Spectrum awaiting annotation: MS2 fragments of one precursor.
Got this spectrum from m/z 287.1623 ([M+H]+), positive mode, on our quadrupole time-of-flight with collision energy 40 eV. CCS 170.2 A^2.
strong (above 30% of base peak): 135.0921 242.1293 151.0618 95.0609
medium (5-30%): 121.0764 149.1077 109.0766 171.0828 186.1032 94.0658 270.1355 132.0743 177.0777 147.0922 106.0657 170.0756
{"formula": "C14H18N6O", "rdbe": "9", "smiles": "Cn1ccc(C2CCN(c3ccc(C(N)=O)nn3)CC2)n1", "name": "6-[4-(1-methyl-1H-pyrazol-3-yl)piperidin-1-yl]pyridazine-3-carboxamide"}
